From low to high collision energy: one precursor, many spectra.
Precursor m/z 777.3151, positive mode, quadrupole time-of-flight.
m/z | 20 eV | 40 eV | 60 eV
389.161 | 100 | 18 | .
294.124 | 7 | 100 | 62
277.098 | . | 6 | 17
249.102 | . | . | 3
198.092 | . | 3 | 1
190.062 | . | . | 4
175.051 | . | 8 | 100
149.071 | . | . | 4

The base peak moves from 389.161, C22H21N4O3+, at the lowest energy to 175.051, C9H7N2O2+, at the highest.
adduct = [2M+H]+
fragments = 389.161 C22H21N4O3+; 294.124 C17H16N3O2+; 277.098 C17H13N2O2+; 175.051 C9H7N2O2+
formula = C22H20N4O3
smiles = Cn1cc(C(=O)NCc2ccc(Cn3ccccc3=O)cc2)c(-c2ccoc2)n1
